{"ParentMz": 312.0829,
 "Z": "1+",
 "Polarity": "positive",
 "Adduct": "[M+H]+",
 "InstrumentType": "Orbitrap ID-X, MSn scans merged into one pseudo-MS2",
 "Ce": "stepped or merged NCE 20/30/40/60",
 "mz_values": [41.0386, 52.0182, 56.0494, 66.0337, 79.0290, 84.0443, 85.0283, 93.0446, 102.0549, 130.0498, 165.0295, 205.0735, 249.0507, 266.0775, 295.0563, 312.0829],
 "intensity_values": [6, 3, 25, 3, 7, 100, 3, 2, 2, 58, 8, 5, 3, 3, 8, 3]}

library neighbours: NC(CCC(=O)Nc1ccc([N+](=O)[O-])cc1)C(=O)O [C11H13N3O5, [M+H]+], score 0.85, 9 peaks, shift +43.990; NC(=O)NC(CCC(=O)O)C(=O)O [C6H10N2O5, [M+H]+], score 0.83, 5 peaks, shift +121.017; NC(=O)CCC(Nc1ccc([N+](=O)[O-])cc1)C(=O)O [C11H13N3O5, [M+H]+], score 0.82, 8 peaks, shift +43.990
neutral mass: 311.0753
formula: C12H13N3O7
precursor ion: C12H14N3O7+
neutral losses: H3N (ammonia) to 295.0563
rdbe: 8
smiles: O=C(O)c1cc(NC(=O)CCC(N)C(=O)O)ccc1[N+](=O)[O-]
